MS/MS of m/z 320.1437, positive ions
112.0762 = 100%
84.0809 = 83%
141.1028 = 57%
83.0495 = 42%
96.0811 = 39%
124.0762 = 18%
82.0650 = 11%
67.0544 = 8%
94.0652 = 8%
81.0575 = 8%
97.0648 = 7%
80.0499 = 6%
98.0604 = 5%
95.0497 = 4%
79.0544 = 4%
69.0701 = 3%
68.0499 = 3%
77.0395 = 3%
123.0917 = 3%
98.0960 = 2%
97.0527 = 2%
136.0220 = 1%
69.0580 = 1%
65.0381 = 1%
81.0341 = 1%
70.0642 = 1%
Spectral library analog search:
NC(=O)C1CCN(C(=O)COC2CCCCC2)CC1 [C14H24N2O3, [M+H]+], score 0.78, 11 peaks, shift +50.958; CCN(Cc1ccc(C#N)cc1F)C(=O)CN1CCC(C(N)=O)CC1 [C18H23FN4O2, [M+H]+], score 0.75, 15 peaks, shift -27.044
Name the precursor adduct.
[M+H]+
Which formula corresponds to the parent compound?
C16H21N3O2S
Which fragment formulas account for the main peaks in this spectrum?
141.1028 C7H13N2O+, 112.0762 C6H10NO+, 84.0809 C5H10N+
Which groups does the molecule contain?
amide, tertiary amine, thioether, benzene ring, pyrrolidine
Canonical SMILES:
N1(CC(=O)N2CCSc3ccccc32)CC(C)C(C(N)=O)C1
Which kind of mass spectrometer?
Bruker timsTOF Pro 2
Collision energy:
60 eV
Collision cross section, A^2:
175.6
